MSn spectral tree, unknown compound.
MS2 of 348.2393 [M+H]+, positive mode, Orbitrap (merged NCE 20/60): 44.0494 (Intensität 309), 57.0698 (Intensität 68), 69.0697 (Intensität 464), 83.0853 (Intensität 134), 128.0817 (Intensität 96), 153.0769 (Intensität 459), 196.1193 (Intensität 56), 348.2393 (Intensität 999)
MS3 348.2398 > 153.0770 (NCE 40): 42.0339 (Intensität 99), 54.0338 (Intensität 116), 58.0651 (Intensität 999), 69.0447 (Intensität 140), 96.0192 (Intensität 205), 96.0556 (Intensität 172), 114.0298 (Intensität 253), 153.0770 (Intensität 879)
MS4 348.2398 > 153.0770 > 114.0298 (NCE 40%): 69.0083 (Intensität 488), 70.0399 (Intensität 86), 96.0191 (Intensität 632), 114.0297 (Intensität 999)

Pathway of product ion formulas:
C18H30N5O2+ -(C12H21NO)-> C6H9N4O+
Formula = C18H29N5O2
Smiles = C(C(=O)N(C)Cc1nnc2n1CCN(C)C2=O)C1CCC(C)(C)CC1
